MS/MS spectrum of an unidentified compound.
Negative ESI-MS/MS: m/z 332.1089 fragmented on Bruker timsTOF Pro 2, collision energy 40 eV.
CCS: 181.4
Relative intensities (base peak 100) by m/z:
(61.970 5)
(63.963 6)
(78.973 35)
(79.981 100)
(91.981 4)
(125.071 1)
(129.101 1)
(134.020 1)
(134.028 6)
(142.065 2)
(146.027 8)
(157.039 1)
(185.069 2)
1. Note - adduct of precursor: [M-H]-
2. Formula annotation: C16H19N3O3S
3. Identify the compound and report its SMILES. Cc1ccc2cc(C(=O)N3CCC(CS(N)(=O)=O)C3)ccc2n1
